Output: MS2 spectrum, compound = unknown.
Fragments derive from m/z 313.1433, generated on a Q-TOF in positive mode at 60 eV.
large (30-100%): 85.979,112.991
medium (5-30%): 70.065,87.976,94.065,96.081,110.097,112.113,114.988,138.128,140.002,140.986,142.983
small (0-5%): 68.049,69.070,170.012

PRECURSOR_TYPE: [M+H]+
Exact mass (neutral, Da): 312.1353
Which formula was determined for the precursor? C14H22ClN4O2+
Which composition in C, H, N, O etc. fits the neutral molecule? C14H21ClN4O2
Degree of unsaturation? 6
Key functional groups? amide, alcohol, tertiary amine, piperidine, pyrimidine, aryl chloride
Which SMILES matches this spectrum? CC1CCN(CC(O)CNC(=O)c2ncncc2Cl)CC1
Chemical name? 5-chloro-N-[2-hydroxy-3-(4-methylpiperidin-1-yl)propyl]pyrimidine-4-carboxamide
